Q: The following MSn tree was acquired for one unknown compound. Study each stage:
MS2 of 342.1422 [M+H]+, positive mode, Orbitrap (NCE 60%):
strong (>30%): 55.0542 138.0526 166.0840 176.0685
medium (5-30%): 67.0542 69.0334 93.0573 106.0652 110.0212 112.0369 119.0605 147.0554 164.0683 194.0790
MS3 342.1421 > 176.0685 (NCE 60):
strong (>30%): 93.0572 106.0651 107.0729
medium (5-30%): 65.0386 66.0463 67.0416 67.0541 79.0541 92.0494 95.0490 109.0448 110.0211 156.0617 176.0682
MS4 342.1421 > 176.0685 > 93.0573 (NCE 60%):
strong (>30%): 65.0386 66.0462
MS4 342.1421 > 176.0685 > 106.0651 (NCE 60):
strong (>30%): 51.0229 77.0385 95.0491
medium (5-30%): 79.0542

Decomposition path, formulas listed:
C16H19F3N3O2+ -(C8H10N2O2)-> C8H9F3N+ -(C2H2F3)-> C6H7N+
C16H19F3N3O2+ -(C8H10N2O2)-> C8H9F3N+ -(CHF3)-> C7H8N+
formula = C16H18F3N3O2
smiles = O=C1CN(C(=O)C2CCN(CC(F)(F)F)CC2)c2ccccc2N1
